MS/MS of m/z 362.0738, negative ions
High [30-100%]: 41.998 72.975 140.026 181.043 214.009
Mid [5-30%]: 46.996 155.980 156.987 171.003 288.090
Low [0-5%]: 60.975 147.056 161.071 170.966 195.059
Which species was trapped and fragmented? [M-H]-. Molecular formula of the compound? C17H18ClN3O2S. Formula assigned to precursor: C17H17ClN3O2S-. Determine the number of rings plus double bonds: 10. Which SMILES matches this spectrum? Cc1c(Cl)cccc1NC(=O)CSc1nc(=O)[nH]c2c1CCCC2. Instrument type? Orbitrap ID-X. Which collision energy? NCE 60.
